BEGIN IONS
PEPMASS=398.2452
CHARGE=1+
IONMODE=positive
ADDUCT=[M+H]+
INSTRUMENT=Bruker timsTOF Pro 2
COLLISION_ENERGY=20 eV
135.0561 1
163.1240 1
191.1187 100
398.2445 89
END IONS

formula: C23H31N3O3
fragments: 191.1187 C11H15N2O+
smiles: COc1cc(OC)cc(C2CCN(C(=O)c3cnn(CC(C)C)c3C3CC3)C2)c1
